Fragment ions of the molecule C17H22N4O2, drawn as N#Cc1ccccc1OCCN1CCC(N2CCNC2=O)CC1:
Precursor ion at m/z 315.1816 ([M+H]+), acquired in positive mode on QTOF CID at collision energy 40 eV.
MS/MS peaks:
big peaks (over 30%): 229.1344	175.0873	111.1051	96.0819	146.0609	125.0718. mid-size peaks (5 to 30%): 83.0741	153.1028	110.0974	201.1035	227.1190	82.0662.
Collision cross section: 169.7
